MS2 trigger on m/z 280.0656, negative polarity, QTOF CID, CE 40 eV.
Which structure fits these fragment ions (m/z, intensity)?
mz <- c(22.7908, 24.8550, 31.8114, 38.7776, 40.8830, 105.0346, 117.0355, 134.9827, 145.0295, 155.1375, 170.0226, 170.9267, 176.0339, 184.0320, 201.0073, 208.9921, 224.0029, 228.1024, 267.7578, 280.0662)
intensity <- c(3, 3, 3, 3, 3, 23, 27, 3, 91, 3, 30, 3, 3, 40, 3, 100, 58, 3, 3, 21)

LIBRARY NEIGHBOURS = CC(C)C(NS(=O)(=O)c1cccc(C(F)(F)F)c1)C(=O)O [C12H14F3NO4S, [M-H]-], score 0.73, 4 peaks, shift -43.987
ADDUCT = [M-H]-
CANDIDATE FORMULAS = C5H15Cl2F2N7 (-1.9 ppm), C8H10F3N5O3 (-2.5 ppm), C13H15NO4S (+2.5 ppm), C10H13F2NO6 (+6.3 ppm), C7H15ClF3N3O3 (-9.0 ppm); 30 CHNOPSFCl formulas within 10 ppm
FORMULA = C13H15NO4S
FRAGMENTS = 224.0029 C9H6NO4S-; 208.9921 C9H5O4S-; 145.0295 C9H5O2-; 117.0355 C8H5O-
GROUPS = sulfonamide; benzene ring
SMILES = CC(C)(C)NS(=O)(=O)c1ccc2oc(=O)ccc2c1
